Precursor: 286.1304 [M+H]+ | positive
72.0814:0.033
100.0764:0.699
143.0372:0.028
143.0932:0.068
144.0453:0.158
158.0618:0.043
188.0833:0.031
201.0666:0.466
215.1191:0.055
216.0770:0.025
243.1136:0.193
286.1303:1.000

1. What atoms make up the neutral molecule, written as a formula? C14H15N5O2
2. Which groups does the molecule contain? amide, benzene ring, furan
3. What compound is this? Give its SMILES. CC(C)NC(=O)Cn1nnc(-c2cc3ccccc3o2)n1
4. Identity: 2-[5-(1-benzofuran-2-yl)-2H-1,2,3,4-tetrazol-2-yl]-N-(propan-2-yl)acetamide
5. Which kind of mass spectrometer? Bruker timsTOF Pro 2
6. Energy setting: 20/40/60 eV combined
